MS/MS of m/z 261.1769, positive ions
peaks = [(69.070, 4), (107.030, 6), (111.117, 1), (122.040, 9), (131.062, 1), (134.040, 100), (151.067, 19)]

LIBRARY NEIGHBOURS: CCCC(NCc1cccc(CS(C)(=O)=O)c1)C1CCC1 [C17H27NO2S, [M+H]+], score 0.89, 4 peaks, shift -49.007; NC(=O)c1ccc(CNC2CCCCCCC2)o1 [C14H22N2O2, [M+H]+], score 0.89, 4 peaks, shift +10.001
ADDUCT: [M+H]+
NEUTRAL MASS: 260.1689
CANDIDATE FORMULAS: C13H22F2N2O (-1.5 ppm), C16H21FN2 (+2.9 ppm), C15H26ClF (-4.2 ppm), C6H19F3N8 (+4.4 ppm), C8H20N8O2 (-5.0 ppm); 6 CHNOPSFCl formulas within 10 ppm
FORMULA: C16H21FN2
GROUPS: secondary amine, nitrile, benzene ring, aryl fluoride, long alkyl chain
SMILES: N#Cc1ccc(F)c(CNC2CCCCCCC2)c1
INSTRUMENT: Bruker timsTOF Pro 2
COLLISION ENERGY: 40 eV
CCS: 168.2
